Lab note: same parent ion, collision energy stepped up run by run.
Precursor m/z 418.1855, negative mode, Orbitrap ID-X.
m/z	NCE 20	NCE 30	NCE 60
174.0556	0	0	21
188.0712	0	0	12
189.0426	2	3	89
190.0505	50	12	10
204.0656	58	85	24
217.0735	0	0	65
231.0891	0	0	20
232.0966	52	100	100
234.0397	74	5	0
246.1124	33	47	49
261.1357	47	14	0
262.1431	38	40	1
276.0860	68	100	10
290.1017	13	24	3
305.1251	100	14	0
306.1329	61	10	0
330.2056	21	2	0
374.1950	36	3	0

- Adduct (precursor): [M-H]-
- Key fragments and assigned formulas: 374.1950 C21H28NO5-, 330.2056 C20H28NO3-, 306.1329 C16H20NO5-, 305.1251 C16H19NO5-, 290.1017 C15H16NO5-, 276.0860 C14H14NO5-, 262.1431 C15H20NO3-, 246.1124 C14H16NO3-
- Provide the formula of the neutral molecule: C22H29NO7
- Structure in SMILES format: CCC(C)C(C(=O)O)N1Cc2c(OCC=C(C)C)c(C)c(OC)c(C(=O)O)c2C1=O
